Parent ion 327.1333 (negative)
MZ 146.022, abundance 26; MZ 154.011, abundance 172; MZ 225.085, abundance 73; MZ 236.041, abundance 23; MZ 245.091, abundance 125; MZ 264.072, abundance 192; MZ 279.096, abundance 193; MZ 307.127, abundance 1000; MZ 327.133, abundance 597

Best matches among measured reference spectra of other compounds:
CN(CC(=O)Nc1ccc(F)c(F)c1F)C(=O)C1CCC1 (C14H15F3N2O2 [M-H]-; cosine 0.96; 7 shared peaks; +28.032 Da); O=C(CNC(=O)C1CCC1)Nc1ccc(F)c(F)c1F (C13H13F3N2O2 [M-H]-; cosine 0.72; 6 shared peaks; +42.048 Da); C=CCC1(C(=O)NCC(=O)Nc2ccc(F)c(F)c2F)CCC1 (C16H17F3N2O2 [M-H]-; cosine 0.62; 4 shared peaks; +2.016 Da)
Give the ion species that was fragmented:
[M-H]-
Neutral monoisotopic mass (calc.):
328.1399
Formula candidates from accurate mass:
C11H25FN4O2S2 (+0.9 ppm), C16H19F3N2O2 (+2.2 ppm), C14H30ClO2PS (+4.0 ppm), C13H26ClFN2O2S (+5.6 ppm); 49 CHNOPSFCl formulas within 10 ppm
Molecular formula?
C16H19F3N2O2
Key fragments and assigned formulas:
307.127 C16H17F2N2O2-; 279.096 C14H13F2N2O2-; 264.072 C13H10F2N2O2-; 245.091 C11H12F3N2O-; 225.085 C11H11F2N2O-; 154.011 C7H2F2NO-
Losses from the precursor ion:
FH (hydrogen fluoride) to 307.127
Deduced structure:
CCCN(CC(=O)Nc1ccc(F)c(F)c1F)C(=O)C1CCC1
Instrument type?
Bruker timsTOF Pro 2
CE:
20 eV
Collision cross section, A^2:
176.2
